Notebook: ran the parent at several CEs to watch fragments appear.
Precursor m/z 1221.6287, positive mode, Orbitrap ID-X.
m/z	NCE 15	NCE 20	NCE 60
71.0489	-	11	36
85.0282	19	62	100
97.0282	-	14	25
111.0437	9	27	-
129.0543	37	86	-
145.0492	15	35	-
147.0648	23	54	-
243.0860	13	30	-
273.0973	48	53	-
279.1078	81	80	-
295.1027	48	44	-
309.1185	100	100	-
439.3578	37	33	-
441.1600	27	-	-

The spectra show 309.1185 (C12H21O9+) as the strongest signal at low energy, with 85.0282 (C4H5O2+) taking its place at high energy.
Adduct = [M+H]+
Fragments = 441.1600 C17H29O13+, 309.1185 C12H21O9+, 295.1027 C11H19O9+, 279.1078 C11H19O8+, 273.0973 C12H17O7+, 243.0860 C11H15O6+, 147.0648 C6H11O4+, 145.0492 C6H9O4+
Formula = C59H96O26
Class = Lipids and lipid-like molecules > Prenol lipids
Np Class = Terpenoids > Triterpenoids > Oleanane triterpenoids
Smiles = CC1OC(OC2C(CO)OC(OCC3OC(OC(=O)C45CCC(C)(C)CC4C4=CCC6C7(C)CCC(OC8OCC(O)C(O)C8OC8OC(CO)C(O)C(O)C8O)C(C)(C)C7CCC6(C)C4(C)CC5)C(O)C(O)C3O)C(O)C2O)C(O)C(O)C1O
Name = Ciwujianoside A1
Reported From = Eleutherococcus senticosus, Anemone flaccida and 1 more
